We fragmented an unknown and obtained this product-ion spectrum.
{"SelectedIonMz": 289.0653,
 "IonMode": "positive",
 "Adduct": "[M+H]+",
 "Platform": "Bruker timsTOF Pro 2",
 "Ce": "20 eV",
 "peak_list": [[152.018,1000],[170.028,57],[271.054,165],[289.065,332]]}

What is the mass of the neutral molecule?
288.0569
What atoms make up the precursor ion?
C14H13N2O3S+
Main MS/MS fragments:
271.054 C14H11N2O2S+, 152.018 C7H6NOS+
m/z 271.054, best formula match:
C14H11N2O2S+
Identify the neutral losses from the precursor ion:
H2O (water) to 271.054
Formula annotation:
C14H12N2O3S
RDBE:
10
Anyone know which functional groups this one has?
amide, benzene ring, thiazole
Structural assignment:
O=C(Nc1ccc2c(c1)OCO2)c1csc(C2CC2)n1
Proposed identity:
N-(1,3-dioxaindan-5-yl)-2-cyclopropyl-1,3-thiazole-4-carboxamide
